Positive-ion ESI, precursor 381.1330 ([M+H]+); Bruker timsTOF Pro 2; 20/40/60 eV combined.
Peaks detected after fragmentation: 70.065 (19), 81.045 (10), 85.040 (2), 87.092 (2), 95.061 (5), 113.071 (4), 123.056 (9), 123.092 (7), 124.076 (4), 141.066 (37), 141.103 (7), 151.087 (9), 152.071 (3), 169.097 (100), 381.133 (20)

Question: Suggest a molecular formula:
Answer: C17H21ClN4O4
Question: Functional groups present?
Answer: amide; methoxy; primary amine; benzene ring; pyrrolidine; aryl chloride
Question: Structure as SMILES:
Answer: COc1cc(-c2noc(CCC(=O)N3CCC(N)C3)n2)cc(Cl)c1OC
